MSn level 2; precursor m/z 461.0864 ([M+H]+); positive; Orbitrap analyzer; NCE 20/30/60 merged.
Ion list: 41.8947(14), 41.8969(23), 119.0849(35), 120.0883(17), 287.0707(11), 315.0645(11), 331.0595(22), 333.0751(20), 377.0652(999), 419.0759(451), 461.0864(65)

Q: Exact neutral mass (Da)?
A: 460.0794
Q: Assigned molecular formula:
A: C25H16O9
Q: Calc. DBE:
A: 18
Q: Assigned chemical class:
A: 1-benzopyrans
Q: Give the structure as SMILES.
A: CC(=O)Oc1ccc2c(c1)Oc1cc(OC(C)=O)ccc1C21OC(=O)c2ccc(C(=O)O)cc21
Q: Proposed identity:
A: 6-Carboxyfluorescein diacetate
